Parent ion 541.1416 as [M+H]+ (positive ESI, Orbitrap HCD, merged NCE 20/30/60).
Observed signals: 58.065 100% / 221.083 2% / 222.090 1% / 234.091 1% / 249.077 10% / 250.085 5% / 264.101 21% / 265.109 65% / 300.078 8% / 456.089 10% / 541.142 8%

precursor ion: C25H26ClN6O4S+
fragments: 456.089 C21H19ClN5O3S+; 265.109 C15H13N4O+; 249.077 C14H9N4O+; 58.065 C3H8N+
formula: C25H25ClN6O4S
rdbe: 16
name: Pilaralisib
smiles: COc1ccc(Cl)c(Nc2nc3ccccc3nc2NS(=O)(=O)c2cccc(NC(=O)C(C)(C)N)c2)c1
